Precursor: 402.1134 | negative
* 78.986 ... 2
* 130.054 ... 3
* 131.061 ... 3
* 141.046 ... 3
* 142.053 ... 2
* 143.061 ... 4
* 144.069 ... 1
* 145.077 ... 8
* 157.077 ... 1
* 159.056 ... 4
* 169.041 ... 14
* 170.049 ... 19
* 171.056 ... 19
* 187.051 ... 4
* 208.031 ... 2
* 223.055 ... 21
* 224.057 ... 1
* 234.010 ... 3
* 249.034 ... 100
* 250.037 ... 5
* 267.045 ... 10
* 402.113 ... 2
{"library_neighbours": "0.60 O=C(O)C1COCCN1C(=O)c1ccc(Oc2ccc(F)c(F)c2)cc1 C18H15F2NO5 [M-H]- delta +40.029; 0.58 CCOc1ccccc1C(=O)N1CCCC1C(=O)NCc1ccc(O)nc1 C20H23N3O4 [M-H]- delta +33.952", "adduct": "[M-H]-", "formula": "C19H21N3O5S", "precursor_ion": "C19H20N3O5S-", "rdbe": "11", "smiles": "CS(=O)(=O)Cc1nc2ccccc2n1CC(=O)N1CCOCC1c1ccco1", "name": "1-[3-(furan-2-yl)morpholin-4-yl]-2-[2-(methanesulfonylmethyl)-1H-1,3-benzodiazol-1-yl]ethan-1-one", "instrument": "Bruker timsTOF Pro 2", "collision_energy": "stepped 20/40/60 eV", "ccs": "188.5"}
